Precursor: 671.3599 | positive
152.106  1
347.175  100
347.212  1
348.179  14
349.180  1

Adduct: [2M+Na]+
Formula: C17H25FN2O3
Fragments: 347.175 C17H25FN2NaO3+
Smiles: COCC1CCCN(C(=O)NCC(OC)c2ccc(F)cc2)C1
Instrument: Bruker timsTOF Pro 2
Collision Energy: 60 eV
Ccs: 252.1
